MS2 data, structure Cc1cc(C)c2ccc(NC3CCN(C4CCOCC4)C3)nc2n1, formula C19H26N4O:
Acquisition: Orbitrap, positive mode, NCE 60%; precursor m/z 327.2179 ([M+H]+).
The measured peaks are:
**≤ 5 %** 43.018 [C2H3O+] / 57.070 [C4H9+] / 67.054 [C5H7+] / 173.108
**5–30 %** 55.054 [C4H7+] / 70.065 [C4H8N+] / 82.065 [C5H8N+] / 84.081 [C5H10N+] / 110.096 [C7H12N+] / 159.091 [C10H11N2+] / 174.103 [C10H12N3+] / 212.118 [C13H14N3+] / 214.134 [C13H16N3+] / 243.160 [C14H19N4+] / 327.218 [C19H27N4O+]
**> 30 %** 198.102 [C12H12N3+] / 226.134 [C14H16N3+]
